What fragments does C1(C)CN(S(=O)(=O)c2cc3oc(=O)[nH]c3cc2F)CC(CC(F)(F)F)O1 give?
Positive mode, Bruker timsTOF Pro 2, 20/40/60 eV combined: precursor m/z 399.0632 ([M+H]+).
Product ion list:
big peaks (30-100%):
124.0201	152.0148	166.0844 [C7H11F3N+]	168.0099	183.0870 [C7H12F3NO+]	184.0949 [C7H13F3NO+]	215.9766 [C7H3FNO4S+]	399.0641 [C14H15F4N2O5S+]
mid-size peaks (5-30%):
70.0651 [C4H8N+]	96.0248	98.0039	182.0799	200.0902
small peaks (0-5%):
138.0522 [C5H7F3N+]	139.0610	194.0594
CCS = 180.8
